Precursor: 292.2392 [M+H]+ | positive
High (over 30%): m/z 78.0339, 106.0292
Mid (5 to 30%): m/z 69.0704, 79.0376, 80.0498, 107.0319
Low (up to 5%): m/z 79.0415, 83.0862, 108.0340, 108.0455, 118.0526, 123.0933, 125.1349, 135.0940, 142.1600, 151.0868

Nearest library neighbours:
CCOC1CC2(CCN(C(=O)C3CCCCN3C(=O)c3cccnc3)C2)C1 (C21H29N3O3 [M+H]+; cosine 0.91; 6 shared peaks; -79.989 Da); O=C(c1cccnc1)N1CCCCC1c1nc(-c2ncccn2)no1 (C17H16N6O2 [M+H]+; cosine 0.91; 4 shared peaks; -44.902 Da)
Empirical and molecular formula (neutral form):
C17H29N3O
Output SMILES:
CCC(C)(C)C1CCCN1Cc1ccc(C(=O)N(C)C)[nH]1
Instrument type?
Bruker timsTOF Pro 2
Energy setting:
60 eV
Collision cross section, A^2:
175.4
